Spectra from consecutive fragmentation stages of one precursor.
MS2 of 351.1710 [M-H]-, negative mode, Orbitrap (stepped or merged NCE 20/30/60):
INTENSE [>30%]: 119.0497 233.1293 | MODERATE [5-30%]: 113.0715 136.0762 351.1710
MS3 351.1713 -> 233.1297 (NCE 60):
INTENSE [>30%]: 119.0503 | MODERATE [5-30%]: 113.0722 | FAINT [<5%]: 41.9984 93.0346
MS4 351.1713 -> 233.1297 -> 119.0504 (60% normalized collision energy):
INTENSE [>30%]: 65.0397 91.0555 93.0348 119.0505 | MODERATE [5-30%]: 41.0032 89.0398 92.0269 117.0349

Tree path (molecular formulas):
C21H23N2O3- -(C8H6O)-> C13H17N2O2- -(C5H10N2O)-> C8H7O-
{"formula": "C21H24N2O3", "smiles": "Oc1cccc(C(C)NC(=O)C2CCCN2C(=O)Cc2ccccc2)c1"}
